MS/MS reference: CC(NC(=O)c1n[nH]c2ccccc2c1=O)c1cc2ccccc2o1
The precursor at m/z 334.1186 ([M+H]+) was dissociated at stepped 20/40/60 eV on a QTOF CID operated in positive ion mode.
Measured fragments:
Dominant: m/z 145.0654 [C10H9O+]
Intermediate: m/z 91.0551 [C7H7+], 115.0550 [C9H7+], 117.0707 [C9H9+], 173.0354 [C9H5N2O2+], 190.0617 [C9H8N3O2+]
Minor: m/z 90.0349, 127.0550 [C10H7+]
CCS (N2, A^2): 183.7
